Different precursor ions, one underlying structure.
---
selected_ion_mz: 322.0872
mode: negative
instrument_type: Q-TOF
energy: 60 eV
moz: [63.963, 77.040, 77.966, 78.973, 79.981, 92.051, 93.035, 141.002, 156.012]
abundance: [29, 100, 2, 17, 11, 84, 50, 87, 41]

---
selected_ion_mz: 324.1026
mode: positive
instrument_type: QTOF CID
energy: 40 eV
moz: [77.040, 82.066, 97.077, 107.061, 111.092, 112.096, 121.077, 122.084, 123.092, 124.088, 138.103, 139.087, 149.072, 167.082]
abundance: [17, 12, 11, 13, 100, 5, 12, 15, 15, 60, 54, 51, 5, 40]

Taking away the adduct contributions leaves 323.0945 from 322.0872 as [M-H]-, 323.0953 from 324.1026 as [M+H]+.
Neutral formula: C14H17N3O4S. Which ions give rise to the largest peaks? from the [M+H]+ precursor, 167.082 C8H11N2O2+, 139.087 C7H11N2O+, 138.103 C7H12N3+, 124.088 C6H10N3+, 111.092 C6H11N2+. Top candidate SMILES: Cc1nn(C)c(C)c1C(NS(=O)(=O)c1ccccc1)C(=O)O.
